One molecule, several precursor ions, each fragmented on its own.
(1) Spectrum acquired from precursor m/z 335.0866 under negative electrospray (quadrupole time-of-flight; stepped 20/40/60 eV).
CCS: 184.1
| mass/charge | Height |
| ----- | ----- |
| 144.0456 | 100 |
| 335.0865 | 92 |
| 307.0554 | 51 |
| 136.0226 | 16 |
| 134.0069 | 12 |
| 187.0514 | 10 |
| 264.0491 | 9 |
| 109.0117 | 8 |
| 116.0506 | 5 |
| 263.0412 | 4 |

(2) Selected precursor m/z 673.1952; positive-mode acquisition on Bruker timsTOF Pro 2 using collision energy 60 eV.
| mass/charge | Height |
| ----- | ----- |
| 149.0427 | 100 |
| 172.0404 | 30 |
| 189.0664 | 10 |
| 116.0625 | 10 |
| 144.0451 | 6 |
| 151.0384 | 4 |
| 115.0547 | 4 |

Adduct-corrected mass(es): 336.0939 from 335.0866 as [M-H]-, 336.0940 from 673.1952 as [2M+H]+.
Neutral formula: C19H16N2O2S
Assign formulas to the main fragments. from the [M-H]- precursor, 307.0554 C17H11N2O2S-; 187.0514 C10H7N2O2-; 144.0456 C9H6NO-; 136.0226 C7H6NS-; 134.0069 C7H4NS-
Resolved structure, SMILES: O=C(NC1CCSc2ccccc21)c1cc2ccccc2c(=O)[nH]1
